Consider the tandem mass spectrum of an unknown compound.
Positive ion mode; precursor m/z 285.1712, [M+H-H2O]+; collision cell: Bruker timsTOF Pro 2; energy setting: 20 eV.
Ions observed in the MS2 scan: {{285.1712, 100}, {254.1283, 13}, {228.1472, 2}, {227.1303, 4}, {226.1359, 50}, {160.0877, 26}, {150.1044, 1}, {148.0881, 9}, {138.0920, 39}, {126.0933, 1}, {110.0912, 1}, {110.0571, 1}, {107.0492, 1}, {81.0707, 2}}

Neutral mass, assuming [M+H-H2O]+: 285.1712 + 17.0033 = 302.1745 Da.
Of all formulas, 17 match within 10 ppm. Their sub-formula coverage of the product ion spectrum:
C16H22N4O2 +0.7 ppm, 99%
C13H23FN4O3 -3.1 ppm, 98%
C14H27N2O3P -4.8 ppm, 97%
C15H27ClN2O2 -5.4 ppm, 97%
C9H19FN10O +5.8 ppm, 98%
Scoring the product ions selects C16H22N4O2 (mass error +0.7 ppm, RDBE 8).
Product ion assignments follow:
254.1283 C15H16N3O+, loss of methylamine (CH5N)
227.1303 C13H15N4+, loss of C3H6O
226.1359 C14H16N3+, loss of C2H5NO
160.0877 C9H10N3+, loss of C7H11NO
148.0881 C8H10N3+, loss of C8H11NO
138.0920 C8H12NO+, loss of C8H9N3
For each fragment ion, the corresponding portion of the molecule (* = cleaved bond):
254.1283 *C(=O)CC1(*)CCCN(c2nc(C)cc(C)c2C#N)C1
226.1359 *CC1(*)CCCN(c2nc(C)cc(C)c2C#N)C1
148.0881 *N(*)c1nc(C)cc(C)c1C#N
Final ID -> CNC(=O)CC1(O)CCCN(c2nc(C)cc(C)c2C#N)C1 | C16H22N4O2
